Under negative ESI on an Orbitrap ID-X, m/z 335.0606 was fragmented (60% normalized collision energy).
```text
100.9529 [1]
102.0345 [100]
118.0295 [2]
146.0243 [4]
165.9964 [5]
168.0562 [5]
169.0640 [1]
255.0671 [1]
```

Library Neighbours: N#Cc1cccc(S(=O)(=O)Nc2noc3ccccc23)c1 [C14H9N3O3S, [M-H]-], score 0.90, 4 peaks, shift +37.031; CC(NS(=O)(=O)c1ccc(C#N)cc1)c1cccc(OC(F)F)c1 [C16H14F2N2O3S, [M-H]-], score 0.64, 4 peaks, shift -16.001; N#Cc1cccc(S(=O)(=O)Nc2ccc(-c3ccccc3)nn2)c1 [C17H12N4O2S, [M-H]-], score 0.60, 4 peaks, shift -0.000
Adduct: [M-H]-
Formula: C17H12N4O2S
Fragments: 168.0562 C10H6N3-, 165.9964 C7H4NO2S-, 102.0345 C7H4N-
Smiles: Cc1ccc(NS(=O)(=O)c2cccc(C#N)c2)c2[nH]cc(C#N)c12
